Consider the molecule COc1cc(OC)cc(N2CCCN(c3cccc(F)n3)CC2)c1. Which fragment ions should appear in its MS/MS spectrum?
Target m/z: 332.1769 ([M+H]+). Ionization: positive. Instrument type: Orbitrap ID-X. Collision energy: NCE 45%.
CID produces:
strong (>30%): 125.0510 [C6H6FN2+] 139.0667 [C7H8FN2+] 153.0823 [C8H10FN2+]
medium (5-30%): 151.0663 [C8H8FN2+] 161.0836 [C10H11NO+] 166.0864 [C9H12NO2+] 177.0787 [C10H11NO2+] 192.1020 [C11H14NO2+] 194.1177 [C11H16NO2+]
weak (<5%): 179.0968 180.1021 [C10H14NO2+]
